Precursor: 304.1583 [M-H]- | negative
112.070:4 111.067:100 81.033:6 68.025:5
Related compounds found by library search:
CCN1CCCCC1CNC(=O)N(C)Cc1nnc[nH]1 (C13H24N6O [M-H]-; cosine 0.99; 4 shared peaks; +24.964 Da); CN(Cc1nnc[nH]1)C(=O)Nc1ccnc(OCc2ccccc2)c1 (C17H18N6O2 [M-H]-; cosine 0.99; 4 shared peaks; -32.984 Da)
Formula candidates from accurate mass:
C15H20FN5O (+1.3 ppm), C18H19N5 (+5.0 ppm), C12H24FN5OS (-9.8 ppm); 17 CHNOPSFCl formulas within 10 ppm
Empirical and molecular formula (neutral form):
C15H20FN5O
Major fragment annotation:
111.067 C4H7N4-, 68.025 C2H2N3-
Enter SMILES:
Cc1cc(C(C)NC(=O)N(C)Cc2nnc[nH]2)cc(C)c1F
MS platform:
Bruker timsTOF Pro 2
Which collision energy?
40 eV
CCS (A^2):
182.2
